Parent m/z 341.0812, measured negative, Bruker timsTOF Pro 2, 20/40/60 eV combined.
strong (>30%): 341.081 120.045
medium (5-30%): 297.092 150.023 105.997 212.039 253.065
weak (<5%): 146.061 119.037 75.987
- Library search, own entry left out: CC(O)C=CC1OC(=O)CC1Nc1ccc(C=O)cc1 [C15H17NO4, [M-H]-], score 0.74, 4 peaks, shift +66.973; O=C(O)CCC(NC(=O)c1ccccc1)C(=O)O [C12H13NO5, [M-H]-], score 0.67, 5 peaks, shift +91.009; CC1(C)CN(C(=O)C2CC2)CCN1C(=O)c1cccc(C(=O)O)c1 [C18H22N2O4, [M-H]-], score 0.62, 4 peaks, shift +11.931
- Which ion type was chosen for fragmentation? [M-H]-
- Formula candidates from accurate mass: C14H18N2O6S (-0.2 ppm), C12H20F2N2O3S2 (+0.4 ppm), C13H10F4N6O (+9.5 ppm); 102 CHNOPSFCl formulas within 10 ppm
- Top-ranked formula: C14H18N2O6S
- Formula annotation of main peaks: 297.092 C13H17N2O4S-, 150.023 C4H8NO3S-, 120.045 C7H6NO-
- Output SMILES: O=C(O)c1ccc(C(=O)NCCS(=O)(=O)N2CCOCC2)cc1
